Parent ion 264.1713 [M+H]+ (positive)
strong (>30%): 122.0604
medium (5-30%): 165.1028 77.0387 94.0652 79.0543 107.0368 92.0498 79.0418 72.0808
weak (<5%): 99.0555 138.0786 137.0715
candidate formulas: C11H22FN3O3 (-1.9 ppm), C14H21N3O2 (+2.5 ppm), C13H26ClNO2 (-4.5 ppm), C7H18FN9O (+8.3 ppm); 7 CHNOPSFCl formulas within 10 ppm
formula: C14H21N3O2
fragments: 165.1028 C9H13N2O+, 122.0604 C7H8NO+, 107.0368 C6H5NO+, 94.0652 C6H8N+, 92.0498 C6H6N+, 79.0543 C6H7+, 79.0418 C5H5N+, 77.0387 C6H5+
groups: lactam; methoxy; secondary amine; pyridine
smiles: COc1cccc(CNC2CCN(C(C)C)C2=O)n1
instrument: Bruker timsTOF Pro 2
collision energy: 40 eV
ccs: 159.6
